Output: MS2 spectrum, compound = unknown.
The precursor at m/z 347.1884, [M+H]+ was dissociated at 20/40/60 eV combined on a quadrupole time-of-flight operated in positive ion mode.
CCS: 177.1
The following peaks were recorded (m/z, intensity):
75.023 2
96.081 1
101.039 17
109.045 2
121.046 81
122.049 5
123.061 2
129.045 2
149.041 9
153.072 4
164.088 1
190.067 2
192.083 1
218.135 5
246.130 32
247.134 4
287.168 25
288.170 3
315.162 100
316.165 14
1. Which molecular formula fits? C18H23FN4O2
2. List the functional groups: amide, methoxy, benzene ring, piperidine, aryl fluoride
3. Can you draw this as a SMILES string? n1cnn(CC2CCCN(C(=O)C(C)(OC)c3ccccc3F)C2)c1
